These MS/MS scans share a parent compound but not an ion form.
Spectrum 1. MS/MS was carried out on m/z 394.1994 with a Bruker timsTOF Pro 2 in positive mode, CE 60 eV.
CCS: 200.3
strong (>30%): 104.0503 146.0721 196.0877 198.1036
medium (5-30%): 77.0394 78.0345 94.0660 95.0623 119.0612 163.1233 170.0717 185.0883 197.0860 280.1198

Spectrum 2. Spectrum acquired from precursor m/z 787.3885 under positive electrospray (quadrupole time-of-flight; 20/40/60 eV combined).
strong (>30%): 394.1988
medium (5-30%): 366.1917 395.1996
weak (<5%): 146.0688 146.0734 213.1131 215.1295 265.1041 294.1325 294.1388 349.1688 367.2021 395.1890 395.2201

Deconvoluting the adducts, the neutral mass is 393.1921 from 394.1994 as [M+H]+, 393.1906 from 787.3885 as [2M+H]+.
Q: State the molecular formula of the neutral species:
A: C20H23N7O2
Q: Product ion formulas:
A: from the [2M+H]+ precursor, 394.1988 C20H24N7O2+; 213.1131 C12H13N4+
Q: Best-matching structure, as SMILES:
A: CC1(Cn2cc(C(=O)N3CCCC3c3nc(-c4ccccc4)n[nH]3)nn2)COC1
Q: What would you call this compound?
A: 5-(1-{1-[(3-methyloxetan-3-yl)methyl]-1H-1,2,3-triazole-4-carbonyl}pyrrolidin-2-yl)-3-phenyl-1H-1,2,4-triazole
